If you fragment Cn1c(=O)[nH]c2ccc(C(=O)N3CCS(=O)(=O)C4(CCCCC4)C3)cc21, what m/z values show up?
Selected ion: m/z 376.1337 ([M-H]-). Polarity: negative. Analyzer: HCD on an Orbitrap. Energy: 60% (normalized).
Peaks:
**S 30-100%** 147.0563 [C8H7N2O-] 284.1407 [C16H18N3O2-]
**M 5-30%** 146.0485 [C8H6N2O-] 63.9621 [O2S-] 149.0354 41.9982 [CNO-]
**W 0-5%** 132.0328 [C7H4N2O-] 216.0778 [C11H10N3O2-] 106.0661 312.1720 [C18H22N3O2-] 162.0433 [C8H6N2O2-] 160.0641 64.9700 [HO2S-] 186.0673 [C10H8N3O-]
